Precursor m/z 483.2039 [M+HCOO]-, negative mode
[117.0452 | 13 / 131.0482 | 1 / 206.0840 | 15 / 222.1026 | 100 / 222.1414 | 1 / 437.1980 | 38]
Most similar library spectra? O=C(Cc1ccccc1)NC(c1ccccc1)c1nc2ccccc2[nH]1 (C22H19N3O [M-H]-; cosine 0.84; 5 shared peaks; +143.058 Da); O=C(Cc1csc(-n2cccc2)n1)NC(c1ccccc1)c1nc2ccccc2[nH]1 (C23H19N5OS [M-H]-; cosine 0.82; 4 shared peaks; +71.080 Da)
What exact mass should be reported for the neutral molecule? 438.2056
Formula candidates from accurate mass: C27H26N4O2 (+0.3 ppm), C19H27F5N4O2 (+0.6 ppm), C21H31ClF4N2O (-0.9 ppm), C21H33F3O4S (+1.2 ppm), C23H34O6S (-4.4 ppm); 75 CHNOPSFCl formulas within 5 ppm
Based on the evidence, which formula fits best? C27H26N4O2
Note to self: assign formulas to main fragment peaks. 437.1980 C27H25N4O2-, 222.1026 C14H12N3-, 117.0452 C7H5N2-
NEUTRAL_LOSSES: CH2O2 (formic acid from the adduct) to 437.1980
Structure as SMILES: c1cccc(C(NC(=O)Cc2cn(CCOC)c3ccccc23)c2nc3ccccc3[nH]2)c1
Which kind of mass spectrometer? Orbitrap ID-X
CE: NCE 15/20/60 merged
